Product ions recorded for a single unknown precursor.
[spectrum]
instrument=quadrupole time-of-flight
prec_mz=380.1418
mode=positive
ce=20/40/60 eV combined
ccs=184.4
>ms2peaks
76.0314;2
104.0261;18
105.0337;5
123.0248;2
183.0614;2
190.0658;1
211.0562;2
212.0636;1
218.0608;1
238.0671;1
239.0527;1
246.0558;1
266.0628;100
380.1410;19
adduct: [M+H]+
neutral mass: 379.1332
precursor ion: C21H19FN3O3+
fragments: 266.0628 C16H9FNO2+; 105.0337 C7H5O+
formula: C21H18FN3O3
rdbe: 14
groups: amide; lactam; benzene ring; aryl fluoride
smiles: O=C1CCN(C(=O)c2ccccc2-c2ncc(-c3ccccc3F)o2)CCN1
